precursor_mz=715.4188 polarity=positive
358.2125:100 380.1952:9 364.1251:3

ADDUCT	[2M+H]+
FORMULA	C20H27N3O3
FRAGMENTS	358.2125 C20H28N3O3+
INSTRUMENT	Bruker timsTOF Pro 2
COLLISION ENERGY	20 eV
CCS	263.9
